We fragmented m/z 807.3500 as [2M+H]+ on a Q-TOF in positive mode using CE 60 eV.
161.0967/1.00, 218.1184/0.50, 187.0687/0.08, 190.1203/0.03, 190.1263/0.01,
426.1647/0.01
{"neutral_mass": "403.1707", "formula": "C21H23F2N3O3", "smiles": "CC(C)(C)c1ccc(C(=O)NCC(=O)NCC(=O)Nc2ccc(F)c(F)c2)cc1"}
